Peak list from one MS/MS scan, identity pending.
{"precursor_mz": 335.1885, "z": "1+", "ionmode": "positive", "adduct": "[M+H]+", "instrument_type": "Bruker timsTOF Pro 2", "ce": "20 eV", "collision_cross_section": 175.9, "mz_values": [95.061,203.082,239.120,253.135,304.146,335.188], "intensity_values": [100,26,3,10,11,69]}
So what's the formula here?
C17H23FN4O2
Top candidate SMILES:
Cc1cc(C(=O)N(C)CC2CC(F)CN2Cc2cnn(C)c2)co1
